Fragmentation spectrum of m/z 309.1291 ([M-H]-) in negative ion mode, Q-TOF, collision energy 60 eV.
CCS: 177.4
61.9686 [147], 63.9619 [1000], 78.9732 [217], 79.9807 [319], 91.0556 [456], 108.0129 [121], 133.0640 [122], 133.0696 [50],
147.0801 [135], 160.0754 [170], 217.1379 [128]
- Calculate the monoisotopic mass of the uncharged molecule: 310.1351
- Formula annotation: C15H22N2O3S
- Give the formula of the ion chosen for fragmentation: C15H21N2O3S-
- Identify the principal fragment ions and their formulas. 160.0754 C10H10NO-, 91.0556 C7H7-, 79.9807 H2NO2S-, 78.9732 HNO2S-, 63.9619 O2S-
- Canonical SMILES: CCS(=O)(=O)N1CCC(NC(=O)c2cccc(C)c2)CC1
- Record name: N-[1-(ethanesulfonyl)piperidin-4-yl]-3-methylbenzamide
